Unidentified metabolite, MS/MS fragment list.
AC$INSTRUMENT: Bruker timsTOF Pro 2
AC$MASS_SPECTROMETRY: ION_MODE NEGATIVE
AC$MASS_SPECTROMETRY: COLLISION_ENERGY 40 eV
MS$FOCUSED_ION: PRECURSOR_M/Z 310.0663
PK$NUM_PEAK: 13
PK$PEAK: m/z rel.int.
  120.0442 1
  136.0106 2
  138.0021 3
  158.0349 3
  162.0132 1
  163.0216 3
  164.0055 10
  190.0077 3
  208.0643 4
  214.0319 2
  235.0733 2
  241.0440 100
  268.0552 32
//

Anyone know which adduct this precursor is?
[M-H]-
Molecule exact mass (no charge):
311.0728
Which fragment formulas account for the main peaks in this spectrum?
268.0552 C14H10N3OS-, 190.0077 C8H4N3OS-
Which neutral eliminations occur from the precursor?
C2H2O (ketene) to 268.0552
What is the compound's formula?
C16H13N3O2S
Present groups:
amide, benzene ring, thiazole
Annotated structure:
CC(=O)Nc1nc2ccc(NC(=O)c3ccccc3)cc2s1
Which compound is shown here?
N-(2-acetamido-1,3-benzothiazol-6-yl)benzamide
